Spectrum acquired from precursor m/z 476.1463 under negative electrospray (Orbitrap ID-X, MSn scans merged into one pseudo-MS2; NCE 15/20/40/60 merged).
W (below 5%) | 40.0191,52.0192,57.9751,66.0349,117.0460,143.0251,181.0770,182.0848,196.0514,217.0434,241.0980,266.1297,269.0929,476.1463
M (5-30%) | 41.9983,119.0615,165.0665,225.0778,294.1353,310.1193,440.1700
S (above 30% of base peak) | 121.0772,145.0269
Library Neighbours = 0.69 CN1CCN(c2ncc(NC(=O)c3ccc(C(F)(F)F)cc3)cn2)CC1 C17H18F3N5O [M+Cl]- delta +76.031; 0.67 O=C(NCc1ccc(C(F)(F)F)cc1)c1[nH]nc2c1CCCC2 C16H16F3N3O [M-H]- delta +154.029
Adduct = [M+Cl]-
Formula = C23H22F3N5O
Fragments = 440.1700 C23H21F3N5O-, 294.1353 C16H16N5O-, 145.0269 C7H4F3-, 119.0615 C7H7N2-, 41.9983 CNO-
Rdbe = 14
Smiles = CN1CCN(c2ccc(-c3cccc(NC(=O)c4ccc(C(F)(F)F)cc4)c3)nn2)CC1
